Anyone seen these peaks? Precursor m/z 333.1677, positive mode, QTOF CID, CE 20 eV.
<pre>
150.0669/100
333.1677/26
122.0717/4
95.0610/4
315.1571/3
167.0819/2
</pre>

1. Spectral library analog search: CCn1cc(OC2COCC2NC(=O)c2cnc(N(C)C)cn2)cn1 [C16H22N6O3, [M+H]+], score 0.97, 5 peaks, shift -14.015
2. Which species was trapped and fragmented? [M+H]+
3. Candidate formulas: C15H20N6O3 (+2.2 ppm), C15H28N2O2S2 (+3.6 ppm), C14H24N2O7 (+6.2 ppm), C20H20N4O (-9.9 ppm); 47 CHNOPSFCl formulas within 10 ppm
4. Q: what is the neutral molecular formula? C15H20N6O3
5. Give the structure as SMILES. CN(C)c1cnc(C(=O)NC2COCC2Oc2cnn(C)c2)cn1
